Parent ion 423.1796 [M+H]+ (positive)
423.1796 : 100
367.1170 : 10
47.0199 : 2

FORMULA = C25H26O6
NEUTRAL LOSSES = C4H8 (butene) to 367.1170
CLASS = Flavonoids
SMILES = CC(C)=CCc1cc(-c2cc(=O)c3c(O)cc(O)c(CC=C(C)C)c3o2)cc(O)c1O
NAME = Epimedokoreanin B
INSTRUMENT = Orbitrap ID-X
COLLISION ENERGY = NCE 20
